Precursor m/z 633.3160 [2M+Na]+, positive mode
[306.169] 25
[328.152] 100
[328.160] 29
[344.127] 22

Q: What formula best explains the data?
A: C17H23NO4
Q: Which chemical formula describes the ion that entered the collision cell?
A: C34H46N2NaO8+
Q: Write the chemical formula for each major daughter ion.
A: 328.152 C17H23NNaO4+
Q: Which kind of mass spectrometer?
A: Bruker timsTOF Pro 2
Q: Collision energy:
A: 20 eV
Q: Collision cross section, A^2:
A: 251.6
